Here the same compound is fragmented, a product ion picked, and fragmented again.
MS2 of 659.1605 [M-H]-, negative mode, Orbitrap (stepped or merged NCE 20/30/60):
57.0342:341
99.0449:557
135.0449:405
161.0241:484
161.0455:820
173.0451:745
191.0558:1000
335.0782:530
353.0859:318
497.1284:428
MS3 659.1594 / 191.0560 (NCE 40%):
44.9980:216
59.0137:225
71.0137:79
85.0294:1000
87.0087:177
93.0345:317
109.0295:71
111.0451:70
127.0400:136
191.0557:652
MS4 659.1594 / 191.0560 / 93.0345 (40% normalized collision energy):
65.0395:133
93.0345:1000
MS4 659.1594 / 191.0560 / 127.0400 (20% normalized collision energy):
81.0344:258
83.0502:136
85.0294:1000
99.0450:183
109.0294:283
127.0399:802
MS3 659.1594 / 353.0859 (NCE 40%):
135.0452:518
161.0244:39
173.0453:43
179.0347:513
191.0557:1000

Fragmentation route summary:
C31H31O16-, minus C15H14O7 gives C16H17O9-
formula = C31H32O16
class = Pentacarboxylic acids and derivatives
smiles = C1(OC(=O)C=Cc2ccc(O)c(O)c2)CC(O)(C(=O)O)CC(OC(=O)C=Cc2ccc(O)c(O)c2)C1OC(=O)CC(C)(O)CC(=O)O
